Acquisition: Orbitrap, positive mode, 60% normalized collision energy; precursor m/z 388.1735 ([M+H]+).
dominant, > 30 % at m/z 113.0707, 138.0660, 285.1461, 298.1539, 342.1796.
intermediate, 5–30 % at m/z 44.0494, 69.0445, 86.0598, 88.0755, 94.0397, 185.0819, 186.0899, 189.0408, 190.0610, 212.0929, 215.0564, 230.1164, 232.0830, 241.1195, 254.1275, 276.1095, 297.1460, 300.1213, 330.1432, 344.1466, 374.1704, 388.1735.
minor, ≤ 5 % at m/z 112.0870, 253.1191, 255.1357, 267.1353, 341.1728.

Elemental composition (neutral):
C17H21N7O4
Report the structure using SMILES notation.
O=[N+]([O-])c1ccc(Nc2nc(N3CCOCC3)nc(N3CCOCC3)n2)cc1
